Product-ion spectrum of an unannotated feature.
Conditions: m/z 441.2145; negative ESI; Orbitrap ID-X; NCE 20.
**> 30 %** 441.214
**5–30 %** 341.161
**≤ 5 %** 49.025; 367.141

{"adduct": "[M-H]-", "neutral_losses": "C5H8O2 (a Boc group, as isobutene + CO2) to 341.161", "formula": "C23H30N4O5", "smiles": "CC(C)(C)OC(=O)N1CCCC(C(=O)Nc2cnn(CC3COc4ccccc4O3)c2)C1"}
